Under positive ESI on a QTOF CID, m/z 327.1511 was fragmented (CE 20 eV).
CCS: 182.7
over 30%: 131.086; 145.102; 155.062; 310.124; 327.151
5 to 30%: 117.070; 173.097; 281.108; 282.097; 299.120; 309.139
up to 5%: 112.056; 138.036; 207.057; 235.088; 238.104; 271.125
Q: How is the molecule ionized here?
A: [M+H]+
Q: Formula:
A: C19H19FN2O2
Q: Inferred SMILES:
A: Cc1cccc(C2(C(=O)Nc3ccc(F)c(C(N)=O)c3)CCC2)c1
